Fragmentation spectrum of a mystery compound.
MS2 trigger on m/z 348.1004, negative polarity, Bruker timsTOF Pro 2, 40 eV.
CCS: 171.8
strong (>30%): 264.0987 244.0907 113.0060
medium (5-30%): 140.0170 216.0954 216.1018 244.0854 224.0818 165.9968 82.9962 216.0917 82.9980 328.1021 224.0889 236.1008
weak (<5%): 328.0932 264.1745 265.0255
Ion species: [M-H]-. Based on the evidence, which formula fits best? C14H18F3N3O2S. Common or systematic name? 2-[(thiophen-3-yl)formamido]-N-{[1-(2,2,2-trifluoroethyl)pyrrolidin-3-yl]methyl}acetamide. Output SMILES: O=C(CNC(=O)c1ccsc1)NCC1CCN(CC(F)(F)F)C1.
